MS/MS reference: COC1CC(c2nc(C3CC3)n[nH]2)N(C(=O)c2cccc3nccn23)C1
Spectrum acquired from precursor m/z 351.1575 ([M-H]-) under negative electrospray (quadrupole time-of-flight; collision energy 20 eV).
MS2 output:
m/z 319.1311 = 1.00 <C17H15N6O-> / 351.1584 = 0.93 <C18H19N6O2-> / 146.0728 = 0.18 <C8H8N3-> / 160.0518 = 0.14 <C8H6N3O-> / 190.0992 = 0.08 <C10H12N3O-> / 320.1294 = 0.05 / 142.0424 = 0.05 <C8H4N3-> / 158.0700 = 0.04 / 133.0397 = 0.04 <C7H5N2O-> / 201.0747 = 0.04 / 143.0451 = 0.03 / 233.1056 = 0.03 <C11H13N4O2->.
